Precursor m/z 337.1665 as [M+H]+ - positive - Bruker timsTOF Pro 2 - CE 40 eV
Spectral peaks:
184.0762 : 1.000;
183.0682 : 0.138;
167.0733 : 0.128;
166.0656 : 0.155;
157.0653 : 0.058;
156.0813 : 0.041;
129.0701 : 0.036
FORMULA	C19H20N4O2
SMILES	Cc1noc(C2CCN(C(=O)c3c[nH]cc3Cc3ccccc3)C2)n1
